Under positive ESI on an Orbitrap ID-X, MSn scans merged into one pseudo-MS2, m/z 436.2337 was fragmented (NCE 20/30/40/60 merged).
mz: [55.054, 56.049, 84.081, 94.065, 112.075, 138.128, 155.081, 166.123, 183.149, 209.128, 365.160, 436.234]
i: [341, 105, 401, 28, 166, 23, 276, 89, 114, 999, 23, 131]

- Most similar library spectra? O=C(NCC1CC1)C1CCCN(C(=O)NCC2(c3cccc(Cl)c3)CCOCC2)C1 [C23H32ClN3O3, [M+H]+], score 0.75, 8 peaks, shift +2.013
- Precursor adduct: [M+H]+
- Provide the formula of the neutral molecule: C24H29N5O3
- Elemental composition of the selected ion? C24H30N5O3+
- Major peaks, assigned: 209.128 C11H17N2O2+, 183.149 C10H19N2O+, 166.123 C10H16NO+, 155.081 C7H11N2O2+, 112.075 C6H10NO+, 84.081 C5H10N+, 56.049 C3H6N+, 55.054 C4H7+
- Structurally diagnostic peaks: 84.081 = tetrahydropyridinium (piperidine type)
- SMILES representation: C1CC1CNC(=O)C1CCCN(C(=O)Nc2ccc(NC(=O)Nc3ccccc3)cc2)C1
- Identity: N3-(CYCLOPROPYLMETHYL)-N1-{4-[(PHENYLCARBAMOYL)AMINO]PHENYL}PIPERIDINE-1,3-DICARBOXAMIDE
